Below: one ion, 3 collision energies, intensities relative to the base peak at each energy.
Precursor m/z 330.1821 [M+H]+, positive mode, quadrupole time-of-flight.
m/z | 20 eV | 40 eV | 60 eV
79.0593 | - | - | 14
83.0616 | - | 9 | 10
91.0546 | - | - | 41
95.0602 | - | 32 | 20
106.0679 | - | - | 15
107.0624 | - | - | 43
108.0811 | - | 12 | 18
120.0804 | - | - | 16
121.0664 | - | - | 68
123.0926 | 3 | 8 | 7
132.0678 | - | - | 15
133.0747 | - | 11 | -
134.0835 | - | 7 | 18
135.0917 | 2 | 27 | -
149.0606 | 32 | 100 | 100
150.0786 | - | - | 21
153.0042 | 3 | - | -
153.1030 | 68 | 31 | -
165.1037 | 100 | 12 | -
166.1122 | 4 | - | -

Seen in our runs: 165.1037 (C9H13N2O+) tops the low-energy scan, 149.0606 (C9H9O2+) tops the high-energy scan.
1. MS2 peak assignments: 165.1037 C9H13N2O+, 153.1030 C8H13N2O+, 149.0606 C9H9O2+, 135.0917 C8H11N2+, 121.0664 C8H9O+, 108.0811 C7H10N+, 107.0624 C6H7N2+, 106.0679 C7H8N+
2. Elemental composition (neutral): C18H23N3O3
3. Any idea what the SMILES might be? c1(C)cc(OC)ccc1C(=O)NCC1CCOC1c1cnn(C)c1
